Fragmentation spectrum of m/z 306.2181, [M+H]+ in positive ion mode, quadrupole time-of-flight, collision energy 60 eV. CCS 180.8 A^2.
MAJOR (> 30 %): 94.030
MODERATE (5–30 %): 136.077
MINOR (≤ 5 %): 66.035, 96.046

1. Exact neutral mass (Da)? 305.2103
2. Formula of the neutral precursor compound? C17H27N3O2
3. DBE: 6
4. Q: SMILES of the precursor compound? CC(C)n1cccc1C(=O)NC1CCC(=O)NC1C(C)(C)C
